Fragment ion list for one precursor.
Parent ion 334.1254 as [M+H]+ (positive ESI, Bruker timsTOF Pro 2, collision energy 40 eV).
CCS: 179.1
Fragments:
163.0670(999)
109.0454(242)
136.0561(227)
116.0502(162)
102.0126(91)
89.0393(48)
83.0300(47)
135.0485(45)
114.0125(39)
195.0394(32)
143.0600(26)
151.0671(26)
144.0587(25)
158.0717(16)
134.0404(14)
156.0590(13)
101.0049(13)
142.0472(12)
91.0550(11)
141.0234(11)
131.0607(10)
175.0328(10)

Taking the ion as [M+H]+, the neutral mass is 334.1254 - 1.0073 = 333.1181 Da.
Elemental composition C14H16FN7S (+2.8 ppm, RDBE 10), picked from 61 formulas within 10 ppm.
How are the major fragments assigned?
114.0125 C3H4N3S+, loss of C11H13FN4
109.0454 C7H6F+, loss of C7H11N7S; fluorobenzyl
102.0126 C2H4N3S+, loss of C12H13FN4
89.0393 C7H5+, loss of C7H12FN7S
Structural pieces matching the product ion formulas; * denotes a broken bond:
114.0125 *CSc1nncn1*
109.0454 *c1cc(C)ccc1F
102.0126 *Sc1nncn1*
89.0393 *c1ccc(C)cc1*
Best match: Cc1ccc(F)c(-n2nnnc2CSc2nncn2C(C)C)c1 [C14H16FN7S]
